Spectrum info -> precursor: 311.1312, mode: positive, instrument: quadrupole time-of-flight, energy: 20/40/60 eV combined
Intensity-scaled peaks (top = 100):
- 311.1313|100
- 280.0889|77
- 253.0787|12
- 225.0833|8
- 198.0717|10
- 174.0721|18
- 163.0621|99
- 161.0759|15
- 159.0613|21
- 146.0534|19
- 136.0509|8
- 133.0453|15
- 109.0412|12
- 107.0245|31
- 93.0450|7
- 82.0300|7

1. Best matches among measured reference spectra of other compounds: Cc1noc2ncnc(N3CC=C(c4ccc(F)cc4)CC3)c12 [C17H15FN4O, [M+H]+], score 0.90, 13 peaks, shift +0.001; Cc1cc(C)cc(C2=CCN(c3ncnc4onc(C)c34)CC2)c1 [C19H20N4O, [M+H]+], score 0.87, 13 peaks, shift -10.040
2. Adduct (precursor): [M+H]+
3. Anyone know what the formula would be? C17H15FN4O
4. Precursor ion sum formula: C17H16FN4O+
5. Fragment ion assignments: 280.0889 C16H11FN3O+, 174.0721 C11H9FN+, 163.0621 C7H7N4O+, 161.0759 C11H10F+, 159.0613 C11H8F+, 146.0534 C10H7F+, 136.0509 C6H6N3O+, 133.0453 C9H6F+
6. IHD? 12
7. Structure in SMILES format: Cc1noc2ncnc(N3CC=C(c4ccccc4F)CC3)c12
8. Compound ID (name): 4-(2-fluorophenyl)-1-{3-methyl-[1,2]oxazolo[5,4-d]pyrimidin-4-yl}-1,2,3,6-tetrahydropyridine
